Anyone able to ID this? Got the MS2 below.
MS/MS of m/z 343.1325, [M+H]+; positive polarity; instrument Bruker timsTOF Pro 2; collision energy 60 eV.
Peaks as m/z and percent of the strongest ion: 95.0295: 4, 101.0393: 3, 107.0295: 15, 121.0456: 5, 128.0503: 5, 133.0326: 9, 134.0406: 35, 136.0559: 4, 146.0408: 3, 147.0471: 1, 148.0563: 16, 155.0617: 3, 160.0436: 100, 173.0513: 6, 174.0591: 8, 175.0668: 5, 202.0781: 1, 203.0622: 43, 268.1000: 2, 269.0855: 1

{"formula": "C16H15FN6O2", "smiles": "c1(-n2nc(C(=O)Nc3cnn(CC(N)=O)c3)cc2C)ccc(F)cc1"}
